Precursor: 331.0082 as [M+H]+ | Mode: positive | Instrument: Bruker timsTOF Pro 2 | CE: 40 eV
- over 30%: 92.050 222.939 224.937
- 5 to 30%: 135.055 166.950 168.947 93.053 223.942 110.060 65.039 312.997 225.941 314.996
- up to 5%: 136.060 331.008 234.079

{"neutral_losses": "H2O (water) to 312.997", "formula": "C15H11BrN2O2", "groups": "amide, benzene ring, pyridine, furan, aryl bromide", "name": "5-bromo-N-(6-methylpyridin-2-yl)-1-benzofuran-2-carboxamide", "smiles": "Cc1cccc(NC(=O)c2cc3cc(Br)ccc3o2)n1"}
